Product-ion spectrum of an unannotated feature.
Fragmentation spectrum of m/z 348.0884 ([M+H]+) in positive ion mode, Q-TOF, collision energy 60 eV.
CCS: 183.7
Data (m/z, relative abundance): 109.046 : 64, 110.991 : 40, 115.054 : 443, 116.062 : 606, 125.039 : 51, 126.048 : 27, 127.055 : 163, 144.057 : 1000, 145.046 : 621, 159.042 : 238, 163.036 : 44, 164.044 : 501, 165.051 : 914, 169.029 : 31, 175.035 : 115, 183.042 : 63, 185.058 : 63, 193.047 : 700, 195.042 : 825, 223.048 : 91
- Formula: C15H16F3NO3S
- Connectivity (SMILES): O=C(NC1CCS(=O)(=O)C1)C1CC1c1cccc(C(F)(F)F)c1
- Putative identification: N-(1,1-dioxo-1lambda6-thiolan-3-yl)-2-[3-(trifluoromethyl)phenyl]cyclopropane-1-carboxamide
